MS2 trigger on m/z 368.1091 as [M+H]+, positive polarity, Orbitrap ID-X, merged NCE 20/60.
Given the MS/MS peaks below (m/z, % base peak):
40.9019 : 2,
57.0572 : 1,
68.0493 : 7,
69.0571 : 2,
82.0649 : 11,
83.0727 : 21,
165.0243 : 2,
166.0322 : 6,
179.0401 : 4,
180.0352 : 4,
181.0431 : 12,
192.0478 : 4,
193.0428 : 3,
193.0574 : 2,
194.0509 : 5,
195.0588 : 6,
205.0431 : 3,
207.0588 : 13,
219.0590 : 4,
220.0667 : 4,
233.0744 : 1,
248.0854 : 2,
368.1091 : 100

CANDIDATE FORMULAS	C14H23FNO5PS (-0.1 ppm), C16H21N3O3S2 (-1.7 ppm), C16H13N7O4 (-2.9 ppm), C13H23Cl2N5OS (+4.9 ppm); 58 CHNOPSFCl formulas within 5 ppm
FORMULA	C16H21N3O3S2
GROUPS	methoxy, sulfonamide, benzene ring, thiazole
SMILES	COc1ccc2sc(N3CCCN(S(=O)(=O)C4CC4)CC3)nc2c1
NAME	2-[4-(cyclopropanesulfonyl)-1,4-diazepan-1-yl]-5-methoxy-1,3-benzothiazole
